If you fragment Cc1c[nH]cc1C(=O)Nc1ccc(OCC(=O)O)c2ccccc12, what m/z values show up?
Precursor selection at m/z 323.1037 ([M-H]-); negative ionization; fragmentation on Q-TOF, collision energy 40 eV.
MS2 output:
mass: [158.062, 184.041, 80.051, 265.099, 128.051, 157.054, 247.088, 156.046]
rel_int: [100, 77, 31, 15, 10, 8, 7, 6]
label: ["C10H8NO-", "C11H6NO2-", "C5H6N-", "C16H13N2O2-", "C9H6N-", "C10H7NO-", "C16H11N2O-", "C10H6NO-"]
CCS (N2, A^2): 171.5
